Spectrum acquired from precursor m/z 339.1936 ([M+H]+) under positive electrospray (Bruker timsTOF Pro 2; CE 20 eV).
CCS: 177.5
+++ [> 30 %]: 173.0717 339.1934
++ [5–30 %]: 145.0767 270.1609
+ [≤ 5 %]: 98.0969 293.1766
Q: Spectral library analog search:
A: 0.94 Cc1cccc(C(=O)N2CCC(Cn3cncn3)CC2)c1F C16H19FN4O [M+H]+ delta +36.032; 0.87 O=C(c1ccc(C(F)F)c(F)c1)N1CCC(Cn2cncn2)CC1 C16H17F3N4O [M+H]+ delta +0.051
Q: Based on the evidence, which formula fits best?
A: C18H22N6O
Q: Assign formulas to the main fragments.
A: 270.1609 C16H20N3O+; 173.0717 C10H9N2O+; 145.0767 C9H9N2+
Q: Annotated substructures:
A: tertiary amine, pyridine, piperidine, pyrimidine
Q: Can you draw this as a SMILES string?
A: Cc1cccc2nc(CN3CCC(Cn4ccnn4)CC3)cc(=O)n12
